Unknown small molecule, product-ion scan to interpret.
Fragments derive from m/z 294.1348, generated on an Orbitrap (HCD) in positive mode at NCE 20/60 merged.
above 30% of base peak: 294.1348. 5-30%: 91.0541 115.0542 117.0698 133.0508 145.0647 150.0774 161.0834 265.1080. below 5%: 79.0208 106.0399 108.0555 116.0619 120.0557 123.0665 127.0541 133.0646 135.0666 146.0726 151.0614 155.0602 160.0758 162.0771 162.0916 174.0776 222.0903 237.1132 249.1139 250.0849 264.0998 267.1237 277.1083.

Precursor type [M+H-H2O]+; M(neutral) = 294.1348 + 17.0033 = 311.1381 Da.
14 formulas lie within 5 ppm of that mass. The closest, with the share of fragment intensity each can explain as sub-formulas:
C16H17N5O2 -0.4 ppm, 98%
C16H25NOS2 +1.1 ppm, 44%
C8H19ClFN9O -1.4 ppm, 50%
C15H21NO6 +3.9 ppm, 56%
C13H18FN5O3 -4.1 ppm, 85%
Checked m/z 264.0998 again - fits C15H12N4O+ under C16H17N5O2, nothing fits under C13H18FN5O3.
Preferred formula C16H17N5O2 -- -0.4 ppm, RDBE 11, strongest fragment support.
Formulas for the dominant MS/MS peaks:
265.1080 C15H13N4O+, loss of CH3N
150.0774 C6H8N5+, loss of C10H8O
145.0647 C10H9O+, loss of C6H7N5
117.0698 C9H9+, loss of C7H7N5O
115.0542 C9H7+, loss of C7H9N5O
Fragment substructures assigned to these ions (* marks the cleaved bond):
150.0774 *Nc1ncnc2c1ncn2C
145.0647 *CC(*)c1ccc2c(c1)CCO2
Conclusion: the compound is Cn1cnc2c(NCC(O)c3ccc4c(c3)CCO4)ncnc21, formula C16H17N5O2.
Chiral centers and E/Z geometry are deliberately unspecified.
